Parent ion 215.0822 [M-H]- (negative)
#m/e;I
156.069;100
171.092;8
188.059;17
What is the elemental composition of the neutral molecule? C12H12N2O2. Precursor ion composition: C12H11N2O2-. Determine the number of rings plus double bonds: 8. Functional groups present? carboxylic acid; benzene ring; imidazole. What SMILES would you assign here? CCc1[nH]c(-c2ccccc2)nc1C(=O)O. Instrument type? Orbitrap ID-X. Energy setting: NCE 60%.
